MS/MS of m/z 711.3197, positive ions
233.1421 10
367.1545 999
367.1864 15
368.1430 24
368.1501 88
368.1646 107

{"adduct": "[2M+Na]+", "formula": "C18H21FN4O2", "groups": "amide; tertiary amine; benzene ring; piperidine; pyrimidine; aryl fluoride", "smiles": "C1CC(C(=O)Nc2ncccn2)CCN1CCOc1cccc(F)c1", "name": "1-[2-(3-fluorophenoxy)ethyl]-N-(pyrimidin-2-yl)piperidine-4-carboxamide", "instrument": "Bruker timsTOF Pro 2", "collision_energy": "60 eV", "ccs": "261.8"}
